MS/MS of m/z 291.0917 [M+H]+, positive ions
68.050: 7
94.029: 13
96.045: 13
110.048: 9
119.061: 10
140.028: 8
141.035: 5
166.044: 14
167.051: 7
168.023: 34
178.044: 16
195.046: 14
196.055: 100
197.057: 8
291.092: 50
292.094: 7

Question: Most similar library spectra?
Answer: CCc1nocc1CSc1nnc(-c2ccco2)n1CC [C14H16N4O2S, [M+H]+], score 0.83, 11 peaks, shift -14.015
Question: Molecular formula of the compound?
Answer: C13H14N4O2S
Question: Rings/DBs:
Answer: 9
Question: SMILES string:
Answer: CCn1c(SCc2conc2C)nnc1-c1ccco1
Question: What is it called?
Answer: 4-ethyl-3-(furan-2-yl)-5-{[(3-methyl-1,2-oxazol-4-yl)methyl]sulfanyl}-4H-1,2,4-triazole
Question: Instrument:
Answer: Bruker timsTOF Pro 2
Question: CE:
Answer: 20/40/60 eV combined
Question: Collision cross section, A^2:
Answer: 165.4
